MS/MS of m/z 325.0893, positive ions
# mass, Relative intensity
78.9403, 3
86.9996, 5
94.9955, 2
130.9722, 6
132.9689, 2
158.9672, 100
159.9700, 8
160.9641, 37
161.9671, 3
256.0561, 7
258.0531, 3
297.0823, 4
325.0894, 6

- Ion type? [M+H]+
- Neutral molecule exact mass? 324.0812
- MolecularFormula: C14H17ClN4OS
- Identify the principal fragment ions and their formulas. 256.0561 C12H15ClNOS+, 158.9672 C6H4ClOS+, 130.9722 C5H4ClS+
- Top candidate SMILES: Cc1csc(C(=O)N2CCC(Cn3ccnn3)CC2)c1Cl
- Instrument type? Bruker timsTOF Pro 2
- Energy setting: stepped 20/40/60 eV
- CCS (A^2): 171.6
